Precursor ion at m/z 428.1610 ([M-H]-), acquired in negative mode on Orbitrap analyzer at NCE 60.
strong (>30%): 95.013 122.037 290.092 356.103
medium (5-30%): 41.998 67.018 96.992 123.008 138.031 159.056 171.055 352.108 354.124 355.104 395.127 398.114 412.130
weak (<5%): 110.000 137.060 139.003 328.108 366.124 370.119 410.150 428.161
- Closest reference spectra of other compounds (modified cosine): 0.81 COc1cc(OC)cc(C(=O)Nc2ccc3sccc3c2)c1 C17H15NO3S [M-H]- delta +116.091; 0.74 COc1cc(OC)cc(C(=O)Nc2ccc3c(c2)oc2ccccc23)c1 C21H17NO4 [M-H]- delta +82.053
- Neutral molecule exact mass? 429.1689
- Which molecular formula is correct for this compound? C25H23N3O4
- Structure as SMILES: COc1cc(OC)cc(C(=O)Nc2ccc(-n3c(C)nc4ccccc4c3=O)cc2C)c1
